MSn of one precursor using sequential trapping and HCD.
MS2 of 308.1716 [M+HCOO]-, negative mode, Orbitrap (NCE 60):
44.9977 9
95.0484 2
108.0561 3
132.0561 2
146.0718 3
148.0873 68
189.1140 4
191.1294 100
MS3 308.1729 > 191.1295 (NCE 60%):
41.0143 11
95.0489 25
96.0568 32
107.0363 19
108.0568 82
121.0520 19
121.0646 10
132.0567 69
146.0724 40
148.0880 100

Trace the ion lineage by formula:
C14H22N5O3- -(C4H7NO3)-> C10H15N4-
Formula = C13H21N5O
Smiles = CCNC(=O)N1CC(c2n[nH]c(C)n2)C(C2CC2)C1
